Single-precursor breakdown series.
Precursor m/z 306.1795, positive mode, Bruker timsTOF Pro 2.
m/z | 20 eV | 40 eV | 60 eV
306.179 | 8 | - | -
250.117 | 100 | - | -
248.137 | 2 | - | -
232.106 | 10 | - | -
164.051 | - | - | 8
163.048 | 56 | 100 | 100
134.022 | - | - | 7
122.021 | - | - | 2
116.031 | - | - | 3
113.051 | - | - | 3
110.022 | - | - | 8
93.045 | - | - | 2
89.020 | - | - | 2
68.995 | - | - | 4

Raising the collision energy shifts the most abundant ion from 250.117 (C10H15F3N3O+) to 163.048 (C6H6F3N2+).
{"adduct": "[M+H]+", "fragments": "250.117 C10H15F3N3O+, 163.048 C6H6F3N2+", "formula": "C14H22F3N3O", "smiles": "Cn1cc(CNC2CC(C)(C)OC2(C)C)c(C(F)(F)F)n1"}
